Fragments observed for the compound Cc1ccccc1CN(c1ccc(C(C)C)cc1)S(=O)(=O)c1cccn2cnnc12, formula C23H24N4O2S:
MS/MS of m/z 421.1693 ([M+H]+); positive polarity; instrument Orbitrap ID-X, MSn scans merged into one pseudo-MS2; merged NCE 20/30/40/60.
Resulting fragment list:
above 30% of base peak at m/z 105.0697 / 224.1434 / 421.1696.
5-30% at m/z 51.0229 / 77.0384 / 79.0541 / 95.0490 / 103.0541 / 120.0806 / 132.0806 / 135.1041 / 239.1669.
